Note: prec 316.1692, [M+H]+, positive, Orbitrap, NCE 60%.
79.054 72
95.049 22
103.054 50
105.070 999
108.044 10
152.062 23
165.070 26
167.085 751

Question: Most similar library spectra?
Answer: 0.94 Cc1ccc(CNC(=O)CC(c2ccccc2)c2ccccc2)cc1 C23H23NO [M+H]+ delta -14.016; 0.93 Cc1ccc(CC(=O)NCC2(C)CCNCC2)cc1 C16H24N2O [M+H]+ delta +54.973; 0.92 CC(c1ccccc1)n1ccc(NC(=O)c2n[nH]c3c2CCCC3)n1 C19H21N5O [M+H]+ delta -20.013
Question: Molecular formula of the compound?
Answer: C22H21NO
Question: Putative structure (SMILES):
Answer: CC(NC(=O)Cc1ccc(-c2ccccc2)cc1)c1ccccc1
